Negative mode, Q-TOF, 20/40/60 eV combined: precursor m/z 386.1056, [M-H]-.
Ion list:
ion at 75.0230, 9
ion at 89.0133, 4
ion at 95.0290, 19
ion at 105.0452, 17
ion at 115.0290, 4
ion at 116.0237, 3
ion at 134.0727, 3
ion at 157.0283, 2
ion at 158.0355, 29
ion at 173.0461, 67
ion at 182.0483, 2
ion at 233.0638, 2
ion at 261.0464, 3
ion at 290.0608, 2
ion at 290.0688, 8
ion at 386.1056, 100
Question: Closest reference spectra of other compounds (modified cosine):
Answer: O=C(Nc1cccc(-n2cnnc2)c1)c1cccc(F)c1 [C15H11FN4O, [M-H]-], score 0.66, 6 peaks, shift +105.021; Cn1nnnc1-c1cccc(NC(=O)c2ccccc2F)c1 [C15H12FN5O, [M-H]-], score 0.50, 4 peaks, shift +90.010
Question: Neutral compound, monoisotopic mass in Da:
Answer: 387.1132
Question: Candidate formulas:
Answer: C21H14FN5O2 (-0.7 ppm), C15H28Cl2NO4P (-1.1 ppm), C20H18FNO6 (+2.7 ppm), C20H19ClFN3O2 (-5.4 ppm), C13H18F5N5OS (-6.1 ppm); 130 CHNOPSFCl formulas within 10 ppm
Question: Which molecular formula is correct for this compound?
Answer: C21H14FN5O2
Question: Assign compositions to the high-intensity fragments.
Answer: 173.0461 C8H5N4O-, 158.0355 C8H4N3O-, 95.0290 C6H4F-
Question: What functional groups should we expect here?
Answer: amide, nitrile, benzene ring, aryl fluoride
Question: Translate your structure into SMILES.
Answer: Cn1c(C#N)ccc1-c1nc(-c2cccc(NC(=O)c3ccccc3F)c2)no1
